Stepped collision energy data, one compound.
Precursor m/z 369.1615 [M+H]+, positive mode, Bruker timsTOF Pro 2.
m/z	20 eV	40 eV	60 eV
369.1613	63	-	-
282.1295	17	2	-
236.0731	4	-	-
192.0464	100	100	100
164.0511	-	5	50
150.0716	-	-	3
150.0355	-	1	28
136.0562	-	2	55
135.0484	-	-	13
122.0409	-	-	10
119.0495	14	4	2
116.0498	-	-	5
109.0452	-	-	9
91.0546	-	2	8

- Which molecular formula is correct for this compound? C21H21FN2O3
- Structure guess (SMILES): O1CCN(C(=O)c2cc3c(cc2F)NC(=O)CC3)CC1c1ccccc1C
